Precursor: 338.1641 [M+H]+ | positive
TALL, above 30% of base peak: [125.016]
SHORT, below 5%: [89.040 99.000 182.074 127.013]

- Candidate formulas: C17H24ClN3O2 (+3.3 ppm), C12H24FN5O3S (-4.6 ppm), C20H20FN3O (-6.6 ppm), C14H24FNO7 (+9.3 ppm); 37 CHNOPSFCl formulas within 10 ppm
- What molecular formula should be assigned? C17H24ClN3O2
- Major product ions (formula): 125.016 C7H6Cl+; 89.040 C7H5+
- Substructure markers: 125.016 = chlorobenzyl
- Compound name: 1-(2-{[(3-chlorophenyl)methyl](methyl)amino}propanoyl)piperidine-3-carboxamide
- What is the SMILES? CC(C(=O)N1CCCC(C(N)=O)C1)N(C)Cc1cccc(Cl)c1
- MS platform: Bruker timsTOF Pro 2
- Which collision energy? 60 eV
- CCS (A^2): 177.0
